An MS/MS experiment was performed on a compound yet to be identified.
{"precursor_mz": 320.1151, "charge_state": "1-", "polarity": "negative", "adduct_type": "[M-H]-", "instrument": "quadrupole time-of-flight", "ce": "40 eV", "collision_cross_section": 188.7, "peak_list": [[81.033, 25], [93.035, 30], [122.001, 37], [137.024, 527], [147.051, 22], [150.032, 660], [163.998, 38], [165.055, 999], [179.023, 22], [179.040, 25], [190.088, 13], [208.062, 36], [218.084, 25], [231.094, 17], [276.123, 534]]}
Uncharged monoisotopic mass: 321.1212. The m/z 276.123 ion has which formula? C15H18NO4-. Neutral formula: C16H19NO6. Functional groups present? carboxylic acid, amide, methoxy, benzene ring, piperidine. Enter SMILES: c12c(OC)cc(C(=O)N3CCCC(C(=O)O)C3)cc1OCCO2.
